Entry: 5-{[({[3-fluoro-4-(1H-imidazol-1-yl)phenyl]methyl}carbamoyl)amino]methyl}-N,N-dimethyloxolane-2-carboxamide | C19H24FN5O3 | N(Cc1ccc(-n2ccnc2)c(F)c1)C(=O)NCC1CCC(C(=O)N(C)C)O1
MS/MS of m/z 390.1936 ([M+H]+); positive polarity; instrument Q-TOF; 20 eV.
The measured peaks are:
156.102:5[C8H14NO2+] 173.129:30[C8H17N2O2+] 175.068:2[C10H8FN2+] 192.094:67[C10H11FN3+] 199.108:100[C9H15N2O3+] 390.194:42[C19H25FN5O3+]
